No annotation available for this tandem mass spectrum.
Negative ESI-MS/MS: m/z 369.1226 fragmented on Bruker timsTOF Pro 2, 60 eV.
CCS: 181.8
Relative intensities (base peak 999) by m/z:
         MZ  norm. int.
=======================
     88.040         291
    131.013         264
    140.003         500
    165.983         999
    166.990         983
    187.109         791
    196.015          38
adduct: [M-H]-
formula: C17H23ClN2O5
smiles: COc1ccc(Cl)cc1CC(=O)N1CCOC(CN(C)CC(=O)O)C1
name: 2-[({4-[2-(5-chloro-2-methoxyphenyl)acetyl]morpholin-2-yl}methyl)(methyl)amino]acetic acid
